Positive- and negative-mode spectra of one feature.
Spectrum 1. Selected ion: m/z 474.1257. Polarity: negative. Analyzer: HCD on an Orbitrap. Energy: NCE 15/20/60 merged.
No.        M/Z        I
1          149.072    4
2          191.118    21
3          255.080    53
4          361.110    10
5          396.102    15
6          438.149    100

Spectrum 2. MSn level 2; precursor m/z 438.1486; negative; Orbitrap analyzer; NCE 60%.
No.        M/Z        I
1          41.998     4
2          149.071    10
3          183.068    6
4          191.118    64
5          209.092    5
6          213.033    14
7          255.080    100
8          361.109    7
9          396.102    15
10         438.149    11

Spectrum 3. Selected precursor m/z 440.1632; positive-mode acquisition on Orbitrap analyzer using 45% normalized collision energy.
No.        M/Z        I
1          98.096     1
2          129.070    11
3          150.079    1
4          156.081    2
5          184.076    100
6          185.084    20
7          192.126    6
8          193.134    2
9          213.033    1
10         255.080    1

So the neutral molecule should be 439.1563 from 474.1257 as [M+Cl]-; 439.1559 from 438.1486 as [M-H]-; 439.1559 from 440.1632 as [M+H]+.
What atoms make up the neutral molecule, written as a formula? C23H25N3O4S. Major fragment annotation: from the [M-H]- precursor, 396.102 C20H18N3O4S-; 255.080 C11H15N2O3S-; 213.033 C8H9N2O3S-; 191.118 C11H15N2O-; 149.071 C8H9N2O-. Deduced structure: CC(C)N1CCCn2cc(S(=O)(=O)Nc3ccc(Oc4ccccc4)cc3)cc2C1=O. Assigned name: 1-OXO-N-(4-PHENOXYPHENYL)-2-(PROPAN-2-YL)-1H,2H,3H,4H,5H-PYRROLO[1,2-A][1,4]DIAZEPINE-8-SULFONAMIDE.
